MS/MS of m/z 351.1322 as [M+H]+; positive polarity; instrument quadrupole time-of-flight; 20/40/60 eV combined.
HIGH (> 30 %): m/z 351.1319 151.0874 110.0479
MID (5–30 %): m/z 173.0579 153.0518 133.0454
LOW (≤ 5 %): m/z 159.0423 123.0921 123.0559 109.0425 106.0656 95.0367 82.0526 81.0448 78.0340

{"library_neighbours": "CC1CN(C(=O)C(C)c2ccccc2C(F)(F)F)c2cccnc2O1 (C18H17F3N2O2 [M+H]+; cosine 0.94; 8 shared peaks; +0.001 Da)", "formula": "C18H17F3N2O2", "groups": "amide, benzene ring, pyridine, trifluoromethyl", "smiles": "CC1CN(C(=O)CCc2ccccc2C(F)(F)F)c2cccnc2O1"}
